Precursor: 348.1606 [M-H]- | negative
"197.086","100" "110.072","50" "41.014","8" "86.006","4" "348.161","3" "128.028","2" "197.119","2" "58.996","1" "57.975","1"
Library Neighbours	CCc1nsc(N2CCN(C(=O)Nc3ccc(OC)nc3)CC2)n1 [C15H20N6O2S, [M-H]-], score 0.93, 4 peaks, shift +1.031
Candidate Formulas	C20H25F2NS (+0.9 ppm), C15H23N7OS (-1.7 ppm), C14H27N3O5S (+2.1 ppm), C17H23F4NO2 (+4.0 ppm); 23 CHNOPSFCl formulas within 5 ppm
Formula	C15H23N7OS
Fragments	197.086 C8H13N4S-; 110.072 C5H8N3-; 41.014 CHN2-
Groups	urea; piperazine; pyrazole
Smiles	C(C)c1nsc(N2CCN(C(=O)Nc3cn(C)nc3CC)CC2)n1
Instrument	Orbitrap ID-X
Collision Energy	stepped or merged NCE 20/30/60
